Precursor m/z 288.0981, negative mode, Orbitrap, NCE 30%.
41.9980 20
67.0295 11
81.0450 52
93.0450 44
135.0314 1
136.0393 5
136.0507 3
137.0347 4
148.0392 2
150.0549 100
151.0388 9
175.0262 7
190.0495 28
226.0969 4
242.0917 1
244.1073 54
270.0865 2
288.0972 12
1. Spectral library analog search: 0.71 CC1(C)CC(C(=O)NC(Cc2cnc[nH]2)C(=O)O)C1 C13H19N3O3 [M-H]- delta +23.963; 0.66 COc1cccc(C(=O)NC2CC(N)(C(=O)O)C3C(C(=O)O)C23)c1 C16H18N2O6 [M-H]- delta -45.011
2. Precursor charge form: [M-H]-
3. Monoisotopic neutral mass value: 289.1063
4. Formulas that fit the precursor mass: C8H16N7O3P (+0.5 ppm), C12H17F2N3OS (-2.3 ppm), C14H15N3O4 (-3.0 ppm), C8H20ClN3O6 (+4.5 ppm); 13 CHNOPSFCl formulas within 5 ppm
5. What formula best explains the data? C14H15N3O4
6. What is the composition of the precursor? C14H14N3O4-
7. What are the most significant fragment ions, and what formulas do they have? 244.1073 C13H14N3O2-, 150.0549 C8H8NO2-, 81.0450 C4H5N2-
8. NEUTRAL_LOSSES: CO2 (carbon dioxide) to 244.1073
9. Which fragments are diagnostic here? 41.9980 = cyanate
10. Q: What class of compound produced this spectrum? Amino acids, peptides, and analogues
11. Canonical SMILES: COc1ccc(C(=O)NC(Cc2cnc[nH]2)C(=O)O)cc1
